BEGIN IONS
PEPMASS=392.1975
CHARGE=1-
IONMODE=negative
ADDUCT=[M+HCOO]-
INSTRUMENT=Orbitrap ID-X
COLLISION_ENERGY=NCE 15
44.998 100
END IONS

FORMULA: C22H25N3O
SMILES: CCC(C(=O)NCCc1ccc(-c2ccnn2C)cc1)c1ccccc1
